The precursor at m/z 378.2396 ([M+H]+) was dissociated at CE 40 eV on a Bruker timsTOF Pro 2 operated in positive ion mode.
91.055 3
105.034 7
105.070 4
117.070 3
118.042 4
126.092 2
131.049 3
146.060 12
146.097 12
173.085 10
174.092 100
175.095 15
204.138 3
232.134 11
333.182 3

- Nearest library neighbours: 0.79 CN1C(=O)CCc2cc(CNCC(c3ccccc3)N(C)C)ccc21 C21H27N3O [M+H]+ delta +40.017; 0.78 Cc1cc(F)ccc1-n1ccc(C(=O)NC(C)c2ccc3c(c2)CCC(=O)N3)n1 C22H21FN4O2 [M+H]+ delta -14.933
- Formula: C20H31N3O4
- Fragment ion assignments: 232.134 C14H18NO2+, 174.092 C11H12NO+, 173.085 C11H11NO+, 146.097 C10H12N+, 146.060 C9H8NO+, 131.049 C9H7O+, 117.070 C9H9+, 105.034 C7H5O+
- Which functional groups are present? carboxylic acid; amide; tertiary amine; benzene ring; morpholine
- Compound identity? 2-{N-[2-(dimethylamino)ethyl]-1-{4-[(2,6-dimethylmorpholin-4-yl)methyl]phenyl}formamido}acetic acid
- What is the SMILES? CC1CN(Cc2ccc(C(=O)N(CCN(C)C)CC(=O)O)cc2)CC(C)O1
